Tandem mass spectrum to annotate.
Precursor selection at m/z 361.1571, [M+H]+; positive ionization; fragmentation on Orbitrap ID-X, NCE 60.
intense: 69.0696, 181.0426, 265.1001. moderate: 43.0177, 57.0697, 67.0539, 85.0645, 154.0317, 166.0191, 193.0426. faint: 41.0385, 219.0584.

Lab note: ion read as [M+H]+, so M = 361.1571 - 1.0073 = 360.1498 Da.
Elemental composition C19H24N2O3S (-2.6 ppm, RDBE 9), picked from 45 formulas within 5 ppm.
Can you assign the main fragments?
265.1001 C13H17N2O2S+, loss of C6H8O
219.0584 C11H11N2OS+, loss of C8H14O2
193.0426 C9H9N2OS+, loss of C10H16O2
181.0426 C8H9N2OS+, loss of C11H16O2
85.0645 C5H9O+, loss of C14H16N2O2S
69.0696 C5H9+, loss of C14H16N2O3S
67.0539 C5H7+, loss of C14H18N2O3S
57.0697 C4H9+, loss of C15H16N2O3S; butyl cation
43.0177 C2H3O+, loss of C17H22N2O2S
Which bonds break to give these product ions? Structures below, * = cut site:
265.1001 *N(CC1CCCO1)c1nc2cc(OC)ccc2s1
193.0426 *CN(*)c1nc2cc(OC)ccc2s1
181.0426 *N(*)c1nc2cc(OC)ccc2s1
85.0645 *CC1CCCO1
Confirmed: COc1ccc2sc(N(CC3CCCO3)C(=O)C3CCCC3)nc2c1 (C19H24N2O3S).
